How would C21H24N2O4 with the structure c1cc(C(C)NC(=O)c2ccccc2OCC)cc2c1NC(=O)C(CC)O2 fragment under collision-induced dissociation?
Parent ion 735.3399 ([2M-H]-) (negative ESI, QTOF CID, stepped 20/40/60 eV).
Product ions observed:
**30-100%** 367.168 [C21H23N2O4-]
**5-30%** 202.088 [C12H12NO2-]
**0-5%** 174.093 [C11H12NO-] 339.134 [C19H19N2O4-]
